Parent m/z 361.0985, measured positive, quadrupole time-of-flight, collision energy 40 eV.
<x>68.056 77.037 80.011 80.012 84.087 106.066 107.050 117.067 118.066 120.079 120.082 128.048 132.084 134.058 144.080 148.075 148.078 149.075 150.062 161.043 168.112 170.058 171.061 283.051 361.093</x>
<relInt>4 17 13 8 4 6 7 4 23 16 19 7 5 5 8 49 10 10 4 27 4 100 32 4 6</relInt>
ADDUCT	[M+Na]+
CANDIDATE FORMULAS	C19H18N2O2S (+1.1 ppm), C10H18F4N2O6 (-2.4 ppm), C11H22F4N2OS2 (-5.0 ppm), C12H18F3N4O2P (-7.9 ppm), C12H23N2O5PS (+8.1 ppm); 79 CHNOPSFCl formulas within 10 ppm
FORMULA	C19H18N2O2S
FRAGMENTS	170.058 C9H9NNaO+; 148.075 C9H10NO+; 128.048 C7H7NNa+; 120.082 C8H10N+; 118.066 C8H8N+; 106.066 C7H8N+; 80.011 C2H3NNaO+; 77.037 C6H5+
SMILES	Cc1ccc(-c2csc(=O)n2CC(=O)N(C)c2ccccc2)cc1
